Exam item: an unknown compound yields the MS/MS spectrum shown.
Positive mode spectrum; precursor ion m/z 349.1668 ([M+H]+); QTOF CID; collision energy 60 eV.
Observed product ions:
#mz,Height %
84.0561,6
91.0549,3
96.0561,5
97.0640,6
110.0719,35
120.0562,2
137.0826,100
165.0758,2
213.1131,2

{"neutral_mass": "348.1586", "precursor_ion": "C20H21N4O2+", "formula": "C20H20N4O2", "groups": "amide, benzene ring", "smiles": "Cc1nnc2n1CCN(C(=O)C(Oc1ccccc1)c1ccccc1)C2"}
